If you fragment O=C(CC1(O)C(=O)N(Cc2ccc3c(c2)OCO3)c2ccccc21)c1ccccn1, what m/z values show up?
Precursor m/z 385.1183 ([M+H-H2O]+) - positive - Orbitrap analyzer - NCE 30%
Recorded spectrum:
Tall [above 30% of base peak]:
135.0437 [C8H7O2+]
Medium [5-30%]:
385.1187 [C23H17N2O4+] 263.0816 [C16H11N2O2+] 240.0653 [C14H10NO3+] 124.0390
Short [below 5%]:
96.0440
